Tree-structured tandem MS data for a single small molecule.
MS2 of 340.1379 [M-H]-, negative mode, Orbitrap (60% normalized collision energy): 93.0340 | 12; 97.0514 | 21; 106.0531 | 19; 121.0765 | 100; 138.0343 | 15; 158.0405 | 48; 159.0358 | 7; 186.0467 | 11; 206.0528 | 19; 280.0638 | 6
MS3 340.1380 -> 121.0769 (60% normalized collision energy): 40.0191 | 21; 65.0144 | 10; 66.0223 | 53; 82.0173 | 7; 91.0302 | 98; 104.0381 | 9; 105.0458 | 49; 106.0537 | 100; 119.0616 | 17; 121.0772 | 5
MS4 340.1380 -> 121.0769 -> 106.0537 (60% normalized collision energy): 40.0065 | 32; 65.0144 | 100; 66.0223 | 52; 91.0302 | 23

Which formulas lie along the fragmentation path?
C18H16F2N5- -(C11H7F2N3)-> C7H9N2- -(CH3)-> C6H6N2-
Formula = C18H17F2N5
Smiles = Fc1cccc(F)c1-c1ccc(N2CCC(c3ncc[nH]3)CC2)nn1
